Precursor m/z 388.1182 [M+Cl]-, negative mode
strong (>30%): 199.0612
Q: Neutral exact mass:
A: 353.1488
Q: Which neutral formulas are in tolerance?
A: C18H19N5O3 (0.0 ppm), C12H24ClF4N3O2 (-1.5 ppm), C15H28FNO3S2 (-1.9 ppm), C11H25ClN7O2P (-2.2 ppm), C13H20ClN9O (+2.4 ppm); 25 CHNOPSFCl formulas within 5 ppm
Q: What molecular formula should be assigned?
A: C18H19N5O3
Q: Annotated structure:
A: COc1ccc(OC)c(NC(=O)NCc2cccnc2-n2ccnc2)c1
Q: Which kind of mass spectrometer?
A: Orbitrap ID-X
Q: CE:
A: stepped or merged NCE 15/20/60
